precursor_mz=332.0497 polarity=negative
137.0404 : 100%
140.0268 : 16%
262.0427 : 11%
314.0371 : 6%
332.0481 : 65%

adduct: [M-H]-
candidate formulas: C8H15ClF2N5O3P (+0.2 ppm), C17H13ClFNO3 (+0.5 ppm), C18H8F5N (-2.1 ppm), C13H14F2NO5P (-2.4 ppm); 44 CHNOPSFCl formulas within 5 ppm
formula: C17H13ClFNO3
fragments: 140.0268 C7H7ClN-; 137.0404 C8H6FO-
groups: amide, ketone, benzene ring, aryl fluoride, aryl chloride
name: SEC inhibitor KL-2
smiles: Cc1ccc(Cl)cc1NC(=O)C(=O)C=C(O)c1ccc(F)cc1
instrument: Orbitrap ID-X
collision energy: NCE 20%
